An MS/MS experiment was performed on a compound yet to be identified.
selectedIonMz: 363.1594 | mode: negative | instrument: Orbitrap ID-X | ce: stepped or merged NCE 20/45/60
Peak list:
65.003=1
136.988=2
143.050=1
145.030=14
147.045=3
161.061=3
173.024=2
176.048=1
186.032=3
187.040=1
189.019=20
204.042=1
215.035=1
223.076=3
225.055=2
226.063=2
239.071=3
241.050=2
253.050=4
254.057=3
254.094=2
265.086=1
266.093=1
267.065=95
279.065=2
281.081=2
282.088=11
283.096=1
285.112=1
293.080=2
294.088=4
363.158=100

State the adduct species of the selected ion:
[M-H]-
Give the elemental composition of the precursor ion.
C23H23O4-
Major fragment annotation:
294.088 C18H14O4-; 282.088 C17H14O4-; 267.065 C16H11O4-
Top-ranked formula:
C23H24O4
How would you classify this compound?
Benzophenones
What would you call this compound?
Clusiacyclol A
Structure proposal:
CC12CCC3C1C(c1c(cc(O)c(C(=O)c4ccccc4)c1O)O2)C3(C)C
In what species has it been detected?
Clusia multiflora
